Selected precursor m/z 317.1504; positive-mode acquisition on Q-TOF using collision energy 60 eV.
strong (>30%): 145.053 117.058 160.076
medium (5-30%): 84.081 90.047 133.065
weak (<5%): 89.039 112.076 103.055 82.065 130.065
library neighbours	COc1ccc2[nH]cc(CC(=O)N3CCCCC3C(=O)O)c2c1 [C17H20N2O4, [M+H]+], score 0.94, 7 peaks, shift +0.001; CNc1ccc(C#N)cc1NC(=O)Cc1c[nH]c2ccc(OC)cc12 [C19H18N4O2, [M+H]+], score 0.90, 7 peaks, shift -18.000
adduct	[M+H]+
candidate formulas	C9H22ClFN6O3 (+1.7 ppm), C17H20N2O4 (+2.6 ppm), C11H21N6O3P (+5.8 ppm), C14H24N2O4S (-8.1 ppm); 45 CHNOPSFCl formulas within 10 ppm
formula	C17H20N2O4
precursor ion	C17H21N2O4+
fragments	160.076 C10H10NO+; 145.053 C9H7NO+; 117.058 C8H7N+
diagnostic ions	130.065 = indolylmethyl (quinolinium)
smiles	COc1ccc2[nH]cc(CC(=O)N3CCC(C)(C(=O)O)C3)c2c1
name	1-[2-(5-methoxy-1H-indol-3-yl)acetyl]-3-methylpyrrolidine-3-carboxylic acid
